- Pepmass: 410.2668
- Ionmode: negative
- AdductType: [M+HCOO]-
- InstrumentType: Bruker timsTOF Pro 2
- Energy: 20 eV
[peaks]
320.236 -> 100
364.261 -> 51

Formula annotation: C20H35N3O3
Identify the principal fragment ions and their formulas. 364.261 C20H34N3O3-; 320.236 C18H30N3O2-
Mass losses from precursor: CH2O2 (formic acid from the adduct) to 364.261
Deduced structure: C(NC(=O)C1CC1)(C(=O)NCC1(N2CCCCC2)CCCCC1)C(C)O
